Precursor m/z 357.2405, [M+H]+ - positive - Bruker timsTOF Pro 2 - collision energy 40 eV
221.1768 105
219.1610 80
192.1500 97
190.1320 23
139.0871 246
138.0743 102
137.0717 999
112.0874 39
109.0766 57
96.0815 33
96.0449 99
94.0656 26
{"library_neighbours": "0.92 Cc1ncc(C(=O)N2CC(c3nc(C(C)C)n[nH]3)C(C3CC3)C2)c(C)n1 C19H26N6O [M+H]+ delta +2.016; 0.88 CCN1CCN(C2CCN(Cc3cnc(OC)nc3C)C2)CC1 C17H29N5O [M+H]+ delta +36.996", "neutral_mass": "356.2325", "formula": "C19H28N6O", "smiles": "COc1ncc(CN2CC(c3nc(C(C)C)n[nH]3)C(C3CC3)C2)c(C)n1"}
